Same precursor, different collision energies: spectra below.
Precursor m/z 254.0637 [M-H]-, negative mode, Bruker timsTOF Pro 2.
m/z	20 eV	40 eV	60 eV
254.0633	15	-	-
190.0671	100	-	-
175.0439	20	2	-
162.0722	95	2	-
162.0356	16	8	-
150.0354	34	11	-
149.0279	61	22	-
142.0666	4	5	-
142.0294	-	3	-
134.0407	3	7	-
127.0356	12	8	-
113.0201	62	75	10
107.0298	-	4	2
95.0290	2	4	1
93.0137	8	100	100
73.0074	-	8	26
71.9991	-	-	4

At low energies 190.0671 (C11H9FNO-) dominates the spectrum; 93.0137 (C6H2F-) does so at high energies.
Formula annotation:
C12H11F2NO3
Give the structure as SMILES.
O=C(O)CN(C(=O)c1cc(F)ccc1F)C1CC1
What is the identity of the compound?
2-[N-cyclopropyl-1-(2,5-difluorophenyl)formamido]acetic acid
